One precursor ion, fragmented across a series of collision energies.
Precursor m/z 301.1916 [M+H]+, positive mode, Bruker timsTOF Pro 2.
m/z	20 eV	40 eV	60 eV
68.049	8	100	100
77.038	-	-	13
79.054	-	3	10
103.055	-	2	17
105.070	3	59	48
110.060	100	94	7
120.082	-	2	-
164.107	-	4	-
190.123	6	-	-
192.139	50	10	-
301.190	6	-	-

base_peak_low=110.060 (C6H8NO+); base_peak_high=68.049 (C4H6N+)
fragments	192.139 C12H18NO+; 110.060 C6H8NO+; 105.070 C8H9+; 103.055 C8H7+; 79.054 C6H7+; 77.038 C6H5+; 68.049 C4H6N+
formula	C18H24N2O2
smiles	Cc1noc(C)c1CN(CCc1ccccc1)C1CCOC1
